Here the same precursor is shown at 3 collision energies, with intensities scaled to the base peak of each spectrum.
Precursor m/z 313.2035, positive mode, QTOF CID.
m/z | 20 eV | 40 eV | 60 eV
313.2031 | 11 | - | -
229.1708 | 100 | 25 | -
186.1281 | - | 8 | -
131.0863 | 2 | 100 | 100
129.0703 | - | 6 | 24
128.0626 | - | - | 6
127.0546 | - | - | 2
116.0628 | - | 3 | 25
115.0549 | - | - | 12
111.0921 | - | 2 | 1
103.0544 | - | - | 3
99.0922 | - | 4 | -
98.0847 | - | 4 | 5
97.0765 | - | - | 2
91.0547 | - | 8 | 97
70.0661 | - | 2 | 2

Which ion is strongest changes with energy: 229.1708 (C15H21N2+) at the low end, 131.0863 (C10H11+) at the high end.
Selected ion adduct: [M+H]+
Determine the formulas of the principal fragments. 229.1708 C15H21N2+; 131.0863 C10H11+; 129.0703 C10H9+; 116.0628 C9H8+; 115.0549 C9H7+; 91.0547 C7H7+
What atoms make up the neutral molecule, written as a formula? C18H24N4O
SMILES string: N1(C)CCN(CC2CCc3ccccc32)CC1c1nc(C)no1
